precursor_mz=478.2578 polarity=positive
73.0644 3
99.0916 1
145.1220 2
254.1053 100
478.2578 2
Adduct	[M+H]+
Candidate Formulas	C24H36ClN5O3 (-0.3 ppm), C19H33F2N7O5 (-1.3 ppm), C20H37F2N7S2 (-3.1 ppm), C26H36FNO6 (-4.5 ppm); 73 CHNOPSFCl formulas within 5 ppm
Formula	C24H36ClN5O3
Fragments	254.1053 C12H17ClN3O+; 73.0644 C4H9O+
Groups	amide, tertiary amine, urea, benzene ring, piperidine, piperazine, aryl chloride
Smiles	CCC(CC)C(=O)N1CCC(NC(=O)N2CCN(CC(=O)Nc3ccccc3Cl)CC2)CC1
Instrument	Orbitrap ID-X
Collision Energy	NCE 15
